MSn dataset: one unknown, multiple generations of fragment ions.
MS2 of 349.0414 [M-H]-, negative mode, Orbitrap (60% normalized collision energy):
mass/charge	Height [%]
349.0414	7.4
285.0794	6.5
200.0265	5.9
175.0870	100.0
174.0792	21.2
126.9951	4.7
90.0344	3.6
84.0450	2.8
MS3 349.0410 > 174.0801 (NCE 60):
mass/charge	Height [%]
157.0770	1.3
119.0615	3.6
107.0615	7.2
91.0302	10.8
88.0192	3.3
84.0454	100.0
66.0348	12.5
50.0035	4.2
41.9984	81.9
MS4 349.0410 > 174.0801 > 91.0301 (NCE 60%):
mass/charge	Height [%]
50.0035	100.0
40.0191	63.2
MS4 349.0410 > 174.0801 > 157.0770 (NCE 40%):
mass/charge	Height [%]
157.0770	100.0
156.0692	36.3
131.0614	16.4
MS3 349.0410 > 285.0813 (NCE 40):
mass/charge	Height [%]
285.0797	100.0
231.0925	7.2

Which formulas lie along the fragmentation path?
C16H14ClN2O3S- -(C6H4ClO2S)-> C10H10N2O- -(HO)-> C10H9N2-
1. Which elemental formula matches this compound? C16H15ClN2O3S
2. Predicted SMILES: O=C1CCCN1c1cccc(NS(=O)(=O)c2cccc(Cl)c2)c1
